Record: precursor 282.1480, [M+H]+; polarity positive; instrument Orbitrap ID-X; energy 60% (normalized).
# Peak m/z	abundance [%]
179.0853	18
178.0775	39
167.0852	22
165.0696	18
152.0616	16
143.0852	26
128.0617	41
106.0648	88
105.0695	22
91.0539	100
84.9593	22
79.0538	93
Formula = C18H19NO2
Groups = carbamate, benzene ring
Smiles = CC(C)C1NC(=O)OC1(c1ccccc1)c1ccccc1
